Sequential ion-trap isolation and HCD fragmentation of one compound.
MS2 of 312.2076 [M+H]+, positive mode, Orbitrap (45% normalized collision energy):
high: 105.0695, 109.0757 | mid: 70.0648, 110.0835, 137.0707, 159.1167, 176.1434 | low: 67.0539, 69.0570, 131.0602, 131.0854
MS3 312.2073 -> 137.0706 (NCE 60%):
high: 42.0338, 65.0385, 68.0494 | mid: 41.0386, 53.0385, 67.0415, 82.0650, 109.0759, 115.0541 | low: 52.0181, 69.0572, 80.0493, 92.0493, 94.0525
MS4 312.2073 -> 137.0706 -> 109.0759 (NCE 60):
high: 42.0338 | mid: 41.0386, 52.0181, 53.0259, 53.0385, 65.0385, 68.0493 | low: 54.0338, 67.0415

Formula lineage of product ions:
C19H26N3O+ -(C12H17N)-> C7H9N2O+ -(CO)-> C6H9N2+
Formula	C19H25N3O
Smiles	Cc1ccccc1CC1CCCN1C(=O)Cc1c(C)n[nH]c1C
